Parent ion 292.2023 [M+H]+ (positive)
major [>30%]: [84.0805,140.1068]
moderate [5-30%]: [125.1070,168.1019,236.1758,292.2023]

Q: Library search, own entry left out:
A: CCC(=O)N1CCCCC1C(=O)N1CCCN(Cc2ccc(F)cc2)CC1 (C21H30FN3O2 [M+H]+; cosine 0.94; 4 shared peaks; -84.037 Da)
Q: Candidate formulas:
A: C16H25N3O2 (+1.2 ppm), C13H26FN3O3 (-2.7 ppm), C14H30NO3P (-4.5 ppm); 5 CHNOPSFCl formulas within 5 ppm
Q: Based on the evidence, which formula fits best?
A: C16H25N3O2
Q: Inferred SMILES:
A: CCC(=O)N1CCCCC1c1nc(C2CCCCC2)no1
Q: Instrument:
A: Orbitrap ID-X
Q: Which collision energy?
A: NCE 20
